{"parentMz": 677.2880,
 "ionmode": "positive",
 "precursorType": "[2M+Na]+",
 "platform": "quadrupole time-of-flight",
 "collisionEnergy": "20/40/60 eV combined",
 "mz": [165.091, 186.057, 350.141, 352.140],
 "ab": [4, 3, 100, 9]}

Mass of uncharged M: 327.1504
From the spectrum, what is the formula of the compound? C16H25NO4S
What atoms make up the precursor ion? C32H50N2NaO8S2+
Peak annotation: 350.141 C16H25NNaO4S+; 165.091 C10H13O2+
Can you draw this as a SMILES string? COc1ccc(OC)c(C(C)NS(=O)(=O)CC2CCCC2)c1
